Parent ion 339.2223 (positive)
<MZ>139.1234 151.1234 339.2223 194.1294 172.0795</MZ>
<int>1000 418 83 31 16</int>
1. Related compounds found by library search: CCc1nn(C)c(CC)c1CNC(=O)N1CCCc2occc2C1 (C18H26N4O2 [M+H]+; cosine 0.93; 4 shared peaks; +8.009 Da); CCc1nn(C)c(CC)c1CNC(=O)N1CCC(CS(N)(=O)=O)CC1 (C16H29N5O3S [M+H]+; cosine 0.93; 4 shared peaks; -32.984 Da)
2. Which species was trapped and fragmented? [M+H]+
3. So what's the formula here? C17H30N4OS
4. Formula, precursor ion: C17H31N4OS+
5. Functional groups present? urea; thioether; pyrazole
6. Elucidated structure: S(CC)C1CCC(NC(=O)NCc2c(CC)nn(C)c2CC)C1
7. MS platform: Bruker timsTOF Pro 2
8. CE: 20 eV
9. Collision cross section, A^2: 190.0
